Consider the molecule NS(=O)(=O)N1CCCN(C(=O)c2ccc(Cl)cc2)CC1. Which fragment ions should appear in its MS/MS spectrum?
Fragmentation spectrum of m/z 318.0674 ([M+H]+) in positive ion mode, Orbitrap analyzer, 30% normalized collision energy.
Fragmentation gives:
239.095[31][C12H16ClN2O+] 196.053[13][C10H11ClNO+] 138.995[100][C7H4ClO+] 101.107[5][C5H13N2+]
